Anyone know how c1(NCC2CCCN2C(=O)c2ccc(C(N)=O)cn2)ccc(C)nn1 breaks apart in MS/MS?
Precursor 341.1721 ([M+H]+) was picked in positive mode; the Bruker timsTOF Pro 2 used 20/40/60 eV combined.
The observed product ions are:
Product m/z	norm. int.	label
78.034	3	C5H4N+
93.045	3	C5H5N2+
95.061	4	C5H7N2+
110.072	3	C5H8N3+
121.040	6	C6H5N2O+
122.072	35	C6H8N3+
134.072	6	C7H8N3+
148.087	15	C8H10N3+
149.035	2	C7H5N2O2+
176.119	52	C10H14N3+
219.125	3	C11H15N4O+
341.174	100	C17H21N6O2+
